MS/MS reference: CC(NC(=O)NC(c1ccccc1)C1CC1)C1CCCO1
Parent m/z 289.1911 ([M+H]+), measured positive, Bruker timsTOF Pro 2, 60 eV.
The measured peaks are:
m=65.039;h=3 (C5H5+)
m=77.039;h=2 (C6H5+)
m=79.054;h=2 (C6H7+)
m=81.070;h=2 (C6H9+)
m=91.054;h=100 (C7H7+)
m=99.081;h=4 (C6H11O+)
m=103.055;h=5 (C8H7+)
m=115.055;h=12 (C9H7+)
m=116.062;h=18 (C9H8+)
m=128.062;h=6 (C10H8+)
m=129.070;h=8 (C10H9+)
m=131.086;h=8 (C10H11+)
